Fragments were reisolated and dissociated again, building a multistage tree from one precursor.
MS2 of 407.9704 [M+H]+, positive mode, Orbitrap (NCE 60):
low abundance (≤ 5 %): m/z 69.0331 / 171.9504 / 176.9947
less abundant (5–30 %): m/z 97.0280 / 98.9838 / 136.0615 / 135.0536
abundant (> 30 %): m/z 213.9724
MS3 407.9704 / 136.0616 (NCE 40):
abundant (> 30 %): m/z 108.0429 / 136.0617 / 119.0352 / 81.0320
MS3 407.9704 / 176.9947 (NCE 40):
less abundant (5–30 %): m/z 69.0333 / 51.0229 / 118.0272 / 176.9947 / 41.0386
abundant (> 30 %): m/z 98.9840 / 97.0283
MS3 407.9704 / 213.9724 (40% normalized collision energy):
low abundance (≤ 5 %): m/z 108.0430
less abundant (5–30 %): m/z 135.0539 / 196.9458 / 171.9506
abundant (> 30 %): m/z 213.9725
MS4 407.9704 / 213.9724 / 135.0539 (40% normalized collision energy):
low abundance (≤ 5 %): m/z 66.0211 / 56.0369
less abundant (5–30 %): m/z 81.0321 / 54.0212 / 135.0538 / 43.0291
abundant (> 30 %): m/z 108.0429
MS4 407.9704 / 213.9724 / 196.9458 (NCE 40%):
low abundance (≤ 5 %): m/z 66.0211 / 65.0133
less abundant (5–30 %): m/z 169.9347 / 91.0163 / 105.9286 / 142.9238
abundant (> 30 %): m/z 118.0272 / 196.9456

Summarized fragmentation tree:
C10H12BrN5O6P+, minus C5H6BrO6P gives C5H6N5+
C10H12BrN5O6P+, minus C5H6BrN5O gives C5H6O5P+
C10H12BrN5O6P+, minus C5H7O6P gives C5H5BrN5+, minus Br gives C5H5N5+
C10H12BrN5O6P+, minus C5H7O6P gives C5H5BrN5+, minus H3N gives C5H2BrN4+
FORMULA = C10H11BrN5O6P
SMILES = n1(C2OC3COP(=O)(O)OC3C2O)c(Br)nc2c(N)ncnc21
NAME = 8-Br-cAMP
